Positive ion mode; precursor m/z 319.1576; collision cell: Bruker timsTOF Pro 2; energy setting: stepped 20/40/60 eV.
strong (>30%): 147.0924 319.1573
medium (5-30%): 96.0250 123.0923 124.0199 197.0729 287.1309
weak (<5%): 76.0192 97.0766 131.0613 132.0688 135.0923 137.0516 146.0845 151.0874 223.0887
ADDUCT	[M+H]+
FORMULA	C16H19FN4O2
SMILES	COC1CC(c2nc(C)c(C)[nH]2)N(C(=O)c2ccncc2F)C1
NAME	4-[(2S,4R)-2-(4,5-dimethyl-1H-imidazol-2-yl)-4-methoxypyrrolidine-1-carbonyl]-3-fluoropyridine
